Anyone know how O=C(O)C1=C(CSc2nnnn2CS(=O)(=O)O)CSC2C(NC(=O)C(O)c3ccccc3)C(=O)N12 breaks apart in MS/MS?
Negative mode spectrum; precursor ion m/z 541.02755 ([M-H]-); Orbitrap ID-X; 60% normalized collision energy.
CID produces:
80.96472: 999
72.98612: 554
79.95692: 362
132.97095: 134
73.97016: 109
135.98181: 108
102.99674: 89
69.00900: 87
194.96457: 53
57.97525: 33
74.00650: 30
101.03927: 28
